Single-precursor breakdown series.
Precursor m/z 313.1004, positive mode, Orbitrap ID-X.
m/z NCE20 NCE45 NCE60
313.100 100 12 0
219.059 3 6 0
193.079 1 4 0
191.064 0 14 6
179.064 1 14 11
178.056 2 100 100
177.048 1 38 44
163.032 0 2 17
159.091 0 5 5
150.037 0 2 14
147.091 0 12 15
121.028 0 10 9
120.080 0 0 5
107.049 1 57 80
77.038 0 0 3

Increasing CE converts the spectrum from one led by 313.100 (C17H17N2O2S+) to one led by 178.056 (C9H10N2S+).
Adduct: [M+H]+
Formula: C17H16N2O2S
Smiles: Cc1cc2nc(SCC(=O)c3ccc(O)cc3)[nH]c2cc1C
